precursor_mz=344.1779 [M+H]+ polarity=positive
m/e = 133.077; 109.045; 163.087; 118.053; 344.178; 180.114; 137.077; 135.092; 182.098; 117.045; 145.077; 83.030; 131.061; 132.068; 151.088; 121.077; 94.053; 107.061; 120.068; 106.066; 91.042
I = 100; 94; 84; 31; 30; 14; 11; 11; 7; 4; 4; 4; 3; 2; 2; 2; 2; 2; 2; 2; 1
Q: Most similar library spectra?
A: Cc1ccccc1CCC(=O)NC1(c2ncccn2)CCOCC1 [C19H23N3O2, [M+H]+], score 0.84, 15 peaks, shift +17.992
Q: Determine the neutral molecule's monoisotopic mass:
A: 343.1696
Q: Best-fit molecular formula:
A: C19H22FN3O2
Q: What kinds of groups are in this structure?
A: amide, benzene ring, pyrimidine, aryl fluoride
Q: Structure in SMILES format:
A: CC(Cc1ccccc1F)C(=O)NC1(c2ncccn2)CCOCC1
Q: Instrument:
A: Bruker timsTOF Pro 2
Q: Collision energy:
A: 20/40/60 eV combined
Q: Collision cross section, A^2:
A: 172.8
